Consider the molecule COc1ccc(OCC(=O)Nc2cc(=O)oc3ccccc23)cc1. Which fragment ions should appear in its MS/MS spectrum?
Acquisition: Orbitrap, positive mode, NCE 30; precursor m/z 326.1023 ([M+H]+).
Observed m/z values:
[109.065 = 0.149 "C7H9O+", 123.044 = 0.048 "C7H7O2+", 124.052 = 0.472 "C7H8O2+", 125.060 = 0.022 "C7H9O2+", 137.060 = 0.754 "C8H9O2+", 146.060 = 0.020 "C9H8NO+", 162.055 = 0.747 "C9H8NO2+", 163.039 = 0.160 "C9H7O3+", 165.055 = 0.039 "C9H9O3+", 174.055 = 0.619 "C10H8NO2+", 175.063 = 0.047 "C10H9NO2+", 202.050 = 1.000 "C11H8NO3+", 203.057 = 0.057 "C11H9NO3+", 298.108 = 0.024 "C17H16NO4+", 326.102 = 0.181 "C18H16NO5+"]
